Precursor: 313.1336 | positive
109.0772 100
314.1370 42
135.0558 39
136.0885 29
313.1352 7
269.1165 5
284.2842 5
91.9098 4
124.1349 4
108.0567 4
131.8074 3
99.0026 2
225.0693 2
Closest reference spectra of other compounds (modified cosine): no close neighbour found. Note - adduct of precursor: [M+H]+. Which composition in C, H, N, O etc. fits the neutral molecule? C13H20N4O3S. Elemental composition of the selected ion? C13H21N4O3S+. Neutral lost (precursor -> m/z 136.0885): C6H11NO3S. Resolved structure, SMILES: Cc1cnccc1NC(=O)NCC1CCN(S(C)(=O)=O)C1. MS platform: Bruker timsTOF Pro 2. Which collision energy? stepped 20/40/60 eV. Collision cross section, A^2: 259.5.
